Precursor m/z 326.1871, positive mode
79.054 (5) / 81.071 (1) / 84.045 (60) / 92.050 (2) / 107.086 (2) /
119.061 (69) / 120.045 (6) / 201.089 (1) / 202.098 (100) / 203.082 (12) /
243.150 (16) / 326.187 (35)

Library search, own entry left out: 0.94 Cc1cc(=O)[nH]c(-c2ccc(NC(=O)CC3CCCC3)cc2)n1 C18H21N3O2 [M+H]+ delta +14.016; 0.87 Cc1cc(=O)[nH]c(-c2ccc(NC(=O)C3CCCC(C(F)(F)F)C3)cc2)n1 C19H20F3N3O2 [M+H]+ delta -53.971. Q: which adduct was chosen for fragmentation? [M+H]+. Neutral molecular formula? C19H23N3O2. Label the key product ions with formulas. 202.098 C11H12N3O+, 120.045 C7H6NO+, 84.045 C4H6NO+, 79.054 C6H7+. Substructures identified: amide, benzene ring, pyrimidine. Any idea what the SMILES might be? Cc1cc(=O)[nH]c(-c2ccc(NC(=O)CCC3CCCC3)cc2)n1. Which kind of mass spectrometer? Bruker timsTOF Pro 2. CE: 40 eV. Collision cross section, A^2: 193.9.
